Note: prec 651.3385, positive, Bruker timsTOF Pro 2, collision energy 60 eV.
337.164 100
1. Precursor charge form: [2M+Na]+
2. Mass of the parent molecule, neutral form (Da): 314.1743
3. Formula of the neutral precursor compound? C17H22N4O2
4. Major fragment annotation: 337.164 C17H22N4NaO2+
